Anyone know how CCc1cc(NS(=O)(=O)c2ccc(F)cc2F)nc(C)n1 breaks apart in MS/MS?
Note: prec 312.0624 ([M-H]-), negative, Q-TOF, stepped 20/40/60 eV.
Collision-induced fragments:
# large (> 30 %)
228.0946 292.0565 [C13H11FN3O2S-] 312.0627 [C13H12F2N3O2S-]
# medium (5–30 %)
120.0573 [C6H6N3-] 136.0879 [C7H10N3-] 149.0516 173.0525 185.0527 187.0677
